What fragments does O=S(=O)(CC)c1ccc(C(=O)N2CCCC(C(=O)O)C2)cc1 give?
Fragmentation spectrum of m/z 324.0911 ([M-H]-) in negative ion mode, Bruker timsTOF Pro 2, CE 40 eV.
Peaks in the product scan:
strong (>30%): 169.0326 139.9934
medium (5-30%): 93.0010
weak (<5%): 196.0049 148.0385 280.1053
